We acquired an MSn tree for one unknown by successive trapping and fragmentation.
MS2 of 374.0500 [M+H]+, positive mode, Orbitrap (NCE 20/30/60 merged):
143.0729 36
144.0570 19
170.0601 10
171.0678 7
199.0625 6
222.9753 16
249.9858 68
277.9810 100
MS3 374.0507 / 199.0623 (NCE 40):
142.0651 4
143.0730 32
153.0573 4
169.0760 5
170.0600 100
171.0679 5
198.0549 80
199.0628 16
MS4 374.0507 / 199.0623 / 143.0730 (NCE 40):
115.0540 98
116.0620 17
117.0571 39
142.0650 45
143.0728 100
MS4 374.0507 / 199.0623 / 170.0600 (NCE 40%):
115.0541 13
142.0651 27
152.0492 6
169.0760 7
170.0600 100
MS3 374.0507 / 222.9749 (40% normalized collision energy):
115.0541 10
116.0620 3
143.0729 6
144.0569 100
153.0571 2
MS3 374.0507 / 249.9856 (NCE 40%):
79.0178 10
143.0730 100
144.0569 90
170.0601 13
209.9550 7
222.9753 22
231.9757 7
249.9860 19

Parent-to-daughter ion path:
C17H17BrN3O2+, minus C5H8BrN2 gives C12H9NO2+, minus C2O2 gives C10H9N+
C17H17BrN3O2+, minus C5H8BrN2 gives C12H9NO2+, minus CHO gives C11H8NO+
C17H17BrN3O2+, minus C6H8N2O gives C11H9BrNO+
Chemical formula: C17H16BrN3O2
Give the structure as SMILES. Cc1cc(C)n(Cc2ccc(C(=O)Nc3cccc(Br)c3)o2)n1
Identity: N-(3-bromophenyl)-5-[(3,5-dimethyl-1H-pyrazol-1-yl)methyl]-2-furamide
